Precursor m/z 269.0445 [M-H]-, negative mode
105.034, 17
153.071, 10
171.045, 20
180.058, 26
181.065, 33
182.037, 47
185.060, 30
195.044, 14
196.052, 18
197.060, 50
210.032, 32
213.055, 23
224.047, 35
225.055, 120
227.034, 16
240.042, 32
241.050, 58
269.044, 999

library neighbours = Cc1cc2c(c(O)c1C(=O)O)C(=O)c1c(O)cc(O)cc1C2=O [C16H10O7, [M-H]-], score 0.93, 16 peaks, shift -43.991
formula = C15H10O5
neutral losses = CO (carbon monoxide) to 241.050
rdbe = 11
class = Benzenoids > Anthracenes > Anthraquinones
np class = Polyketides; Polycyclic aromatic polyketides
name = emodin
smiles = Cc1cc(O)c2c(c1)C(=O)c1cc(O)cc(O)c1C2=O
reported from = Senna alata, Cassia javanica and others
instrument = Orbitrap ID-X
collision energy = merged NCE 20/60
